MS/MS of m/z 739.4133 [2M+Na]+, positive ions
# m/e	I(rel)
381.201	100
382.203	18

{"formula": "C18H26N6O2", "instrument": "Bruker timsTOF Pro 2", "collision_energy": "stepped 20/40/60 eV", "ccs": "272.5"}
